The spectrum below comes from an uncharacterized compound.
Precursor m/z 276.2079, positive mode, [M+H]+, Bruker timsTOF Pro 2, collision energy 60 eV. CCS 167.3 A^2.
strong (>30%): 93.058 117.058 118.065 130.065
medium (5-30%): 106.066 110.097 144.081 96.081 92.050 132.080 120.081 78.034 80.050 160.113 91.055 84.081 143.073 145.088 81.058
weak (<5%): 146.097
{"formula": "C16H25N3O", "smiles": "CCCNC(=O)CN1CCCC1CCc1ccccn1"}
